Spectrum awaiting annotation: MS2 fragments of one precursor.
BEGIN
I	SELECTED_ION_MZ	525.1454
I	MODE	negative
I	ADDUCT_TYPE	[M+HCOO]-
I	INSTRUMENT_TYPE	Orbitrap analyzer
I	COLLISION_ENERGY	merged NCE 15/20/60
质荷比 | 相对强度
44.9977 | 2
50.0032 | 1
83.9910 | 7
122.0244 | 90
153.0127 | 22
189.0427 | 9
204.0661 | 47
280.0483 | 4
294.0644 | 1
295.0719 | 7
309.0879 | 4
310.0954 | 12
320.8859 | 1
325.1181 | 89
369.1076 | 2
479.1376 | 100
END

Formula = C24H24N4O5S
Smiles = COc1cc(Oc2ccnc3cc(OC)c(OC)cc23)ccc1NC(=O)NC(C)c1nccs1
